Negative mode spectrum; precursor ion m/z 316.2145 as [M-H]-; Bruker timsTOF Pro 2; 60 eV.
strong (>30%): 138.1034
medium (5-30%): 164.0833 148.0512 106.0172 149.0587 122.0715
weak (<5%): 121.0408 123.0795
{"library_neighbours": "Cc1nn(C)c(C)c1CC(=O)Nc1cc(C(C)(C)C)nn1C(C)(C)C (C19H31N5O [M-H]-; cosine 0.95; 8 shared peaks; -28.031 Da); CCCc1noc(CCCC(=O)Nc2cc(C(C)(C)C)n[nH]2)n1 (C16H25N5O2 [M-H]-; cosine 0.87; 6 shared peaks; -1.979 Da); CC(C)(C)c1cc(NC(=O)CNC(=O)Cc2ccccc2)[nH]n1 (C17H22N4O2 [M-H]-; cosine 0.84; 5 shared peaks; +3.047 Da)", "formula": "C17H27N5O", "smiles": "Cn1cc(CC(=O)Nc2cc(C(C)(C)C)nn2C(C)(C)C)cn1"}
